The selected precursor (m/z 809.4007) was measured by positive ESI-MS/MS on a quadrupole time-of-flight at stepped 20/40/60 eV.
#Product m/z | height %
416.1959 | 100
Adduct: [2M+Na]+
Formula: C23H27N3O3
